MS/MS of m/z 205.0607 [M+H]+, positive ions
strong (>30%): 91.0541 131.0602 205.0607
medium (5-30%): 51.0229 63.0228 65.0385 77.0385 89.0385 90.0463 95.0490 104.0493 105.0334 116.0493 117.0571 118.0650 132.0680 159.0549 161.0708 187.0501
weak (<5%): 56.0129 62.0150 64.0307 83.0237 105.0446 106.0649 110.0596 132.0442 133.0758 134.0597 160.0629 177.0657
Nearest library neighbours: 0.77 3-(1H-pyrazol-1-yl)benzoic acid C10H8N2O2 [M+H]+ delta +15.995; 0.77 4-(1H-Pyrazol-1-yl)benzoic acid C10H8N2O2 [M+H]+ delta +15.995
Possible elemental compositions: C10H8N2O3 (-0.3 ppm), C8H10F2N2S (+0.7 ppm), C7H12ClF3O (+2.7 ppm), C6H12F3O2P (+3.5 ppm), C5H9ClN6O (+3.9 ppm); 6 CHNOPSFCl formulas within 5 ppm
Assigned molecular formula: C10H8N2O3
Notable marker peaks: 105.0334 = benzoyl; 77.0385 = phenyl
What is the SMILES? O=C(O)c1ccc(-n2cc[nH]c2=O)cc1
Instrument: Orbitrap ID-X, MSn scans merged into one pseudo-MS2
Energy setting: merged NCE 20/40/45/60
